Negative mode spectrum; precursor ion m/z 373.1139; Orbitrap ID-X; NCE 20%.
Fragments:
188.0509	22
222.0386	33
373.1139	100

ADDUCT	[M-H]-
CANDIDATE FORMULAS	C11H27N4O4PS2 (+0.1 ppm), C18H19FN4O2S (-0.3 ppm), C11H19N8O5P (-1.1 ppm), C13H19F5N4OS (+3.2 ppm); 58 CHNOPSFCl formulas within 5 ppm
FORMULA	C18H19FN4O2S
PRECURSOR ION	C18H18FN4O2S-
SMILES	c1cc(-c2c(C)sc(=O)n2CC(=O)Nc2cn(C)nc2CC)ccc1F
